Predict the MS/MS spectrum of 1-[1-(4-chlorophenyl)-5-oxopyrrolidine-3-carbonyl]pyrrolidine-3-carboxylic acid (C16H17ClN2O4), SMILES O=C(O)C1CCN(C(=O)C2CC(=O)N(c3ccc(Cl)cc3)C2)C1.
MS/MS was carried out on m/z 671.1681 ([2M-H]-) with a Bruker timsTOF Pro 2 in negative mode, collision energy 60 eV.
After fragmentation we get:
98.025 10 C4H4NO2-
114.056 12 C5H8NO2-
152.072 100 C8H10NO2-
164.071 2 C9H10NO2-
220.018 2 C11H7ClNO2-
335.080 34 C16H16ClN2O4-
Ion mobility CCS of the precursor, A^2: 247.7
